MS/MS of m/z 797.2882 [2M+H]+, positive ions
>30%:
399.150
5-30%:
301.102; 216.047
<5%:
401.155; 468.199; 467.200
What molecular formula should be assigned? C20H22N4O3S. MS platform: Bruker timsTOF Pro 2. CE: 40 eV. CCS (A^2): 266.8.
